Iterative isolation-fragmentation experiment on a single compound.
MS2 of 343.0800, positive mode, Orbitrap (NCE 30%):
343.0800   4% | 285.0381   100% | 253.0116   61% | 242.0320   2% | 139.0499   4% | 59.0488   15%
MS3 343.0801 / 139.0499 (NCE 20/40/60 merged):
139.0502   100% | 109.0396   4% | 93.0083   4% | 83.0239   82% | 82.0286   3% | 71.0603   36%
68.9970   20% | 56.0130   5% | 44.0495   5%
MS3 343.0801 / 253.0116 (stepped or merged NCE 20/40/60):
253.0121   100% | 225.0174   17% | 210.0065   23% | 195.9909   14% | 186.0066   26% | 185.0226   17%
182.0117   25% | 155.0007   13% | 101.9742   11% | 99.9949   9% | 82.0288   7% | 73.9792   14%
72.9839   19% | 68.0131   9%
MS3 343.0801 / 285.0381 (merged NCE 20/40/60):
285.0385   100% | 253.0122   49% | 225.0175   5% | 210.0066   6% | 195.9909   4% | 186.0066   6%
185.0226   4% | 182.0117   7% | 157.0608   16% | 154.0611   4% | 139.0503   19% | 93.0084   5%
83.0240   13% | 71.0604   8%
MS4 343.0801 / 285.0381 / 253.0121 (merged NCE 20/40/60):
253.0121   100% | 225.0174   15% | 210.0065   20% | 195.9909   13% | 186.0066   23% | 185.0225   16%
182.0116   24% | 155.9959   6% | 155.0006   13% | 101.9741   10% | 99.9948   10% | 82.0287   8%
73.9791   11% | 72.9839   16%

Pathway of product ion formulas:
C13H16ClN4O5+, minus C7H9ClN2O3 gives C6H7N2O2+
C13H16ClN4O5+, minus C4H10O2 gives C9H6ClN4O3+
C13H16ClN4O5+, minus C3H6O gives C10H10ClN4O4+, minus CH4O gives C9H6ClN4O3+
adduct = [M+H]+
formula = C13H15ClN4O5
smiles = COCCOc1cnn(-c2nc(OC)cc(OC)n2)c(=O)c1Cl
